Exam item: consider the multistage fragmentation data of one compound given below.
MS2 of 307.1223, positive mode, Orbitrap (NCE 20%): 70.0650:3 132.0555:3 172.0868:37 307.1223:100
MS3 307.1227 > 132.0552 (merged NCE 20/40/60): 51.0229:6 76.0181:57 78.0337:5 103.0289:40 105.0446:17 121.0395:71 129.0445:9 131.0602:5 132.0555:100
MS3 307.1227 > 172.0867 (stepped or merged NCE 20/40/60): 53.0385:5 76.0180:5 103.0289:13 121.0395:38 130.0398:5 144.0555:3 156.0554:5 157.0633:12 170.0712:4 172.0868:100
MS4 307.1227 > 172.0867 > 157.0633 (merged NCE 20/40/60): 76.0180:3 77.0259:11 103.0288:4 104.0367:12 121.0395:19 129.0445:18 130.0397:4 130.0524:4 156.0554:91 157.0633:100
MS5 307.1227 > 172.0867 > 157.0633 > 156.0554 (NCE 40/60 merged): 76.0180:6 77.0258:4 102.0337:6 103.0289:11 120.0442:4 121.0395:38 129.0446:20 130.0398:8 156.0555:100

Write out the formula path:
C14H19N4O2S+ -(C7H13NO2S)-> C7H6N3+
C14H19N4O2S+ -(C4H9NO2S)-> C10H10N3+ -(CH3)-> C9H7N3+ -(H)-> C9H6N3+
{"adduct": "[M+H]+", "formula": "C14H18N4O2S", "smiles": "CN(C1CCN(c2ccc(C#N)cn2)C1)S(=O)(=O)C1CC1"}
